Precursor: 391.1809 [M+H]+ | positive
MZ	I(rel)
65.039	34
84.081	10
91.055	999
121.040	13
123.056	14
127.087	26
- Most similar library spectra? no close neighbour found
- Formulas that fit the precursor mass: C24H23FN2O2 (-1.9 ppm), C19H26N4O3S (+2.7 ppm), C16H30N4O3S2 (-5.9 ppm); 104 CHNOPSFCl formulas within 10 ppm
- What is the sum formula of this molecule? C19H26N4O3S
- Marker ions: 91.055 = benzyl/tropylium
- Give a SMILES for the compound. CCc1c(C(=O)NCC2CCCN2S(C)(=O)=O)cnn1Cc1ccccc1
- MS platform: Bruker timsTOF Pro 2
- CE: 60 eV
- CCS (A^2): 194.3
